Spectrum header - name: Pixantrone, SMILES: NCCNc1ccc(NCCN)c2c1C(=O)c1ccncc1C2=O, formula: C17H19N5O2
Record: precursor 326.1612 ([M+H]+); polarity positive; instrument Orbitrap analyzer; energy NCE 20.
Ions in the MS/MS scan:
    44.050 [8] [C2H6N+]
    61.076 [6] [C2H9N2+]
    158.084 [6] [C10H10N2+]
    252.077 [12] [C14H10N3O2+]
    264.077 [3] [C15H10N3O2+]
    266.092 [100] [C15H12N3O2+]
    274.097 [4] [C17H12N3O+]
    283.119 [21] [C15H15N4O2+]
    292.108 [63] [C17H14N3O2+]
    309.135 [18] [C17H17N4O2+]
    326.161 [23] [C17H20N5O2+]
